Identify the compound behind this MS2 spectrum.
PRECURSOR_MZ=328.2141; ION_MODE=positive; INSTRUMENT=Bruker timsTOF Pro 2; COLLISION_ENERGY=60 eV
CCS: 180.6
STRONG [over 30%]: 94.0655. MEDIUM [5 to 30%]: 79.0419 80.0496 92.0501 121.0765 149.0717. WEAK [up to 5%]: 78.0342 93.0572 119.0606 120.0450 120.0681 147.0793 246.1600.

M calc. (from [M+H]+): 328.2141 - 1.0073 = 327.2068 Da
Formula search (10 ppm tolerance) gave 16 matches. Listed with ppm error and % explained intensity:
C15H26FN5O2 -0.7 ppm, 98%
C16H30N3O2P -2.3 ppm, 98%
C18H25N5O +2.8 ppm, 100%
C17H30ClN3O -2.8 ppm, 91%
C15H29N5OS -7.5 ppm, 98%
Formula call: C18H25N5O | +2.8 ppm | RDBE 9
Working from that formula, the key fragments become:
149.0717 C8H9N2O+, loss of C10H17N3
121.0765 C7H9N2+, loss of C11H17N3O
94.0655 C6H8N+, loss of C12H18N4O
92.0501 C6H6N+, loss of C12H20N4O
80.0496 C5H6N+, loss of C13H20N4O
79.0419 C5H5N+, loss of C13H21N4O
78.0342 C5H4N+, loss of C13H22N4O
Pretty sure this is N,N-dimethyl-4-{2-[(4-methyl-1H-pyrazol-1-yl)methyl]piperidine-1-carbonyl}pyridin-2-amine, C18H25N5O, SMILES Cc1cnn(CC2CCCCN2C(=O)c2ccnc(N(C)C)c2)c1.
